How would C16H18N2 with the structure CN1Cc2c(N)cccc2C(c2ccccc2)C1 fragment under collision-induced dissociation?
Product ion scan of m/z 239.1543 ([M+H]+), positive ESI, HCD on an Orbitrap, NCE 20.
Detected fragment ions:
# m/e height ion
44.049 5 C2H6N+
91.054 5 C7H7+
130.065 3 C9H8N+
196.112 13 C14H14N+
208.112 6 C15H14N+
210.127 2 C15H16N+
239.154 100 C16H19N2+
